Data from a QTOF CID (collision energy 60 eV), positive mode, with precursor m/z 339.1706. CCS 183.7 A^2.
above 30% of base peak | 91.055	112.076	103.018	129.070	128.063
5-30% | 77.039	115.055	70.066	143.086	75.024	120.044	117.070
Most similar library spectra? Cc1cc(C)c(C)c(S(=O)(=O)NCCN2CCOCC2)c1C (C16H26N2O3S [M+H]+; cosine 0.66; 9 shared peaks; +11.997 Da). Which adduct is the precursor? [M+H]+. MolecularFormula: C20H22N2O3. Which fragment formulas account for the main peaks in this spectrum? 112.076 C6H10NO+; 103.018 C7H3O+; 91.055 C7H7+. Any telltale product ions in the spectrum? 91.055 = benzyl/tropylium; 77.039 = phenyl; 70.066 = pyrrolinium (proline/pyrrolidine immonium). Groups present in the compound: amide, benzene ring, pyrrolidine. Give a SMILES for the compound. NC(=O)c1ccc(OCC(=O)N2CCCC2Cc2ccccc2)cc1. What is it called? 4-[2-(2-benzylpyrrolidin-1-yl)-2-oxoethoxy]benzamide.
